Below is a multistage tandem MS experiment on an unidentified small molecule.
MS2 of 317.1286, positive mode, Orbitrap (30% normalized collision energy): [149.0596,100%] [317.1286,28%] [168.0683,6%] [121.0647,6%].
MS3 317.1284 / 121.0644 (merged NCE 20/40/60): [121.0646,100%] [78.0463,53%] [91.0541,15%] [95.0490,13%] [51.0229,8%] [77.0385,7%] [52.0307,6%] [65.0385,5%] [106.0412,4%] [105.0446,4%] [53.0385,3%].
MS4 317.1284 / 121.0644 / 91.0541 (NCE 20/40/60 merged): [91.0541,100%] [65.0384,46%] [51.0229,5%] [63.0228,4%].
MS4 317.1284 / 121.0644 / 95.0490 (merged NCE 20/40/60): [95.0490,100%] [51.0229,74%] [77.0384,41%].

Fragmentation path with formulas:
C20H17N2O2+, minus C12H8N2O gives C8H9O+, minus CH2O gives C7H7+
C20H17N2O2+, minus C12H8N2O gives C8H9O+, minus C2H2 gives C6H7O+
ADDUCT	[M+H]+
FORMULA	C20H16N2O2
SMILES	CC(=O)Oc1ccc(Cn2cnc3cc4ccccc4cc32)cc1
